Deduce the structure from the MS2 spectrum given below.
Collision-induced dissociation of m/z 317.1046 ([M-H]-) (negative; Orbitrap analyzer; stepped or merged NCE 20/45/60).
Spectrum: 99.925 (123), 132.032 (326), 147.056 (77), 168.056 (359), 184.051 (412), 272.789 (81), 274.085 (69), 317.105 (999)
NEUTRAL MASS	318.1117
PRECURSOR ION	C18H13N4O2-
FRAGMENTS	147.056 C8H7N2O-, 132.032 C7H4N2O-
FORMULA	C18H14N4O2
RDBE	14
GROUPS	methoxy, benzene ring, pyrazole
SMILES	COc1ccccc1-c1noc(-c2cc(-c3ccccc3)n[nH]2)n1
